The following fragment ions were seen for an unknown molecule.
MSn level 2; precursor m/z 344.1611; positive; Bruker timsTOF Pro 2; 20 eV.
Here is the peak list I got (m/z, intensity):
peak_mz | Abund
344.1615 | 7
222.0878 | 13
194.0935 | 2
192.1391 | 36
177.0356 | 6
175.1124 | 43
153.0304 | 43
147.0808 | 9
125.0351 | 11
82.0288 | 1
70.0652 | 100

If [M+H]+ is correct, the neutral compound is 344.1611 - 1.0073 = 343.1538 Da.
Of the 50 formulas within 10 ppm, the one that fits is C18H21N3O4 (+1.8 ppm, RDBE 10).
Taking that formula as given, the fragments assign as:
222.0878 C10H12N3O3+, loss of C8H10O
192.1391 C12H18NO+, loss of C6H4N2O3
175.1124 C12H15O+, loss of C6H7N3O3
153.0304 C6H5N2O3+, loss of C12H17NO
147.0808 C10H11O+, loss of C8H11N3O3
125.0351 C5H5N2O2+, loss of C13H17NO2
70.0652 C4H8N+, loss of C14H14N2O4; pyrrolinium (proline/pyrrolidine immonium)
Portions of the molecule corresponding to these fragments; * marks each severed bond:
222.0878 *C1CCCN1C(=O)Cn1ccc(=O)[nH]c1=O
192.1391 *N1CCCC1c1ccc(OCC)cc1
175.1124 *CCCC(*)c1ccc(OCC)cc1
153.0304 *C(=O)Cn1ccc(=O)[nH]c1=O
Assigned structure CCOc1ccc(C2CCCN2C(=O)Cn2ccc(=O)[nH]c2=O)cc1; molecular formula C18H21N3O4.
